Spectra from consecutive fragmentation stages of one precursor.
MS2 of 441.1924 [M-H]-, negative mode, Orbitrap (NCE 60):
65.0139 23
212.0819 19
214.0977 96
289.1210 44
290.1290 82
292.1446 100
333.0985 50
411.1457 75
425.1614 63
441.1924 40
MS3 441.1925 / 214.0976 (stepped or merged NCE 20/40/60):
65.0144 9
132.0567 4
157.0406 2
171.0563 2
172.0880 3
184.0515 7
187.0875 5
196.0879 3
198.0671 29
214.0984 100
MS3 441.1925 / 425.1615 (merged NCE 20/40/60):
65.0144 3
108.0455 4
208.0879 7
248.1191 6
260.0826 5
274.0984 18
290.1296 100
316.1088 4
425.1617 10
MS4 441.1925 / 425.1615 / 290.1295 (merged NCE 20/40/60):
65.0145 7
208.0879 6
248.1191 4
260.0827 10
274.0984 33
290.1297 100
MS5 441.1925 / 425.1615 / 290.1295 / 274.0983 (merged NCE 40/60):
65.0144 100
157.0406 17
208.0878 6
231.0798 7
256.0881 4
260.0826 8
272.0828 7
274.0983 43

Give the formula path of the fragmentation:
C26H25N4O3-, minus C14H13NO2 gives C12H12N3O-
C26H25N4O3-, minus CH4 gives C25H21N4O3-, minus C7H5NO2 gives C18H16N3O-, minus CH4 gives C17H12N3O-
Q: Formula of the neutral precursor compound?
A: C26H26N4O3
Q: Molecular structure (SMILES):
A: COc1cccc(NC(=O)c2cnn3c2NC2=C(C(=O)CC(C)(C)C2)C3c2ccccc2)c1
